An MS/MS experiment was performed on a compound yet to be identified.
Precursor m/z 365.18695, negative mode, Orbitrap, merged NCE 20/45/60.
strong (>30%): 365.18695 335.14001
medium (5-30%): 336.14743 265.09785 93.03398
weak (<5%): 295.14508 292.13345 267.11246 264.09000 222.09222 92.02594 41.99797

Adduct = [M-H]-
Formula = C22H26N2O3
Rdbe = 11
Groups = amide, benzene ring
Smiles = CCOc1ccc(C(=O)Nc2ccc3c(c2)N(C(=O)C(C)C)CCC3)cc1
